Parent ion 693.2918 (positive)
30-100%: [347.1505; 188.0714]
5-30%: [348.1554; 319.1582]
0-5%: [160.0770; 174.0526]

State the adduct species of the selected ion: [2M+H]+. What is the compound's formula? C20H18N4O2. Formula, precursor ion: C40H37N8O4+. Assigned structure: CC1(C)C(=O)Nc2ccc(C(=O)Nc3ccc(-c4cc[nH]n4)cc3)cc21. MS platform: Bruker timsTOF Pro 2. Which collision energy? stepped 20/40/60 eV. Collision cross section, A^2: 287.6.
